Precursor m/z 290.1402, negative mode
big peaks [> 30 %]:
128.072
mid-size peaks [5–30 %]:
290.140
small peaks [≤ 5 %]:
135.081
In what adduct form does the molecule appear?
[M-H]-
Formulas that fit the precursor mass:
C16H21NO4 (+1.4 ppm), C16H22ClN3 (-9.4 ppm), C14H20F3NO2 (+9.8 ppm); 17 CHNOPSFCl formulas within 10 ppm
Formula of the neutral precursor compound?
C16H21NO4
Q: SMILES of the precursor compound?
COc1cc(CC(=O)N2CCC(C)(C(=O)O)C2)ccc1C
MS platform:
Bruker timsTOF Pro 2
Collision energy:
stepped 20/40/60 eV
CCS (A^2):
171.0
